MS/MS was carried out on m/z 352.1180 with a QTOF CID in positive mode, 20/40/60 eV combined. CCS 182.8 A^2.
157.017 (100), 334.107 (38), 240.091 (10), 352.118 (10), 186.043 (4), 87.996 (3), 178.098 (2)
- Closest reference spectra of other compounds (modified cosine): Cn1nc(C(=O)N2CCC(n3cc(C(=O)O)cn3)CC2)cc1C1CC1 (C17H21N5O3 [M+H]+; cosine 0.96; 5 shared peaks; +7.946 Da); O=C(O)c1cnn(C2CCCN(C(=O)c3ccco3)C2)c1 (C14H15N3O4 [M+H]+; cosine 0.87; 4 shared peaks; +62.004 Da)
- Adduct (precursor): [M+H]+
- Possible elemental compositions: C15H18ClN5O3 (+2.6 ppm), C17H18FNO6 (-3.1 ppm), C11H24F2NO5PS (+7.5 ppm); 88 CHNOPSFCl formulas within 10 ppm
- Which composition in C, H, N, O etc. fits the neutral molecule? C15H18ClN5O3
- Assign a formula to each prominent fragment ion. 334.107 C15H17ClN5O2+; 240.091 C11H15ClN3O+; 186.043 C7H9ClN3O+; 157.017 C6H6ClN2O+
- NEUTRAL_LOSSES: H2O (water) to 334.107
- Enter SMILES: Cc1c(Cl)c(C(=O)N2CCC(n3cc(C(=O)O)cn3)CC2)nn1C
- Proper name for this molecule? 1-[1-(4-chloro-1,5-dimethyl-1H-pyrazole-3-carbonyl)piperidin-4-yl]-1H-pyrazole-4-carboxylic acid
